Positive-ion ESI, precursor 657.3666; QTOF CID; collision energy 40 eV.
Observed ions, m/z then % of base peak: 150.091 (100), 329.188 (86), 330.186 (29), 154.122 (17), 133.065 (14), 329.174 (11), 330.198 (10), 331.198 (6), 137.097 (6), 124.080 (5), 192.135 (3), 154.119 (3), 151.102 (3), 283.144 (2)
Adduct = [2M+H]+
Formula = C19H24N2O3
Precursor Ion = C38H49N4O6+
Smiles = O=C(NC1COc2ccccc2C1)NC1C2CCOC2C12CCC2
Name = 1-(3,4-dihydro-2H-1-benzopyran-3-yl)-3-{4-oxaspiro[bicyclo[3.2.0]heptane-6,1'-cyclobutan]-7-yl}urea
